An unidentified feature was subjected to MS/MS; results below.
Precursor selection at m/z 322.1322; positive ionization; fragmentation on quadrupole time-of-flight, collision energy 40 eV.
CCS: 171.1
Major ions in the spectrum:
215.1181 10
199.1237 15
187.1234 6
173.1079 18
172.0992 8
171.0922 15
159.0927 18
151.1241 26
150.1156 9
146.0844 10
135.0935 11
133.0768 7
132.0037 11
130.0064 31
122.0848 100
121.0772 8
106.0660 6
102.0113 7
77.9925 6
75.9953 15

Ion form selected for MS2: [M+H]+. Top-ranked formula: C16H20ClN3O2. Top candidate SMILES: n1oc(Cl)c(CCC(=O)Nc2ccc(C)cc2NCC)c1C. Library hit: 3-(5-chloro-3-methyl-1,2-oxazol-4-yl)-N-[2-(ethylamino)-4-methylphenyl]propanamide.
